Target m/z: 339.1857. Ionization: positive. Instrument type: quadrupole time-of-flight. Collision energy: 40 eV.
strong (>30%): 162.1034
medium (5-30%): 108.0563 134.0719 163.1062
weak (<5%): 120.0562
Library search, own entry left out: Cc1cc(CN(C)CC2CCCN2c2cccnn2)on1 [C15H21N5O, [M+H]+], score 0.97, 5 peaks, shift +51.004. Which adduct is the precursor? [M+H]+. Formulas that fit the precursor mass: C16H23F5N2 (+0.8 ppm), C16H26N4O2S (+2.3 ppm), C15H31ClN2O2S (-3.1 ppm), C8H22F4N8O2 (-5.2 ppm), C18H24F2N2O2 (-6.4 ppm); 36 CHNOPSFCl formulas within 10 ppm. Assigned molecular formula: C16H26N4O2S. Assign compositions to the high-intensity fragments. 162.1034 C9H12N3+; 134.0719 C7H8N3+; 120.0562 C6H6N3+; 108.0563 C5H6N3+. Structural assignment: C1CCCC(NC2CCCN(c3cccnn3)C2)C1S(C)(=O)=O.
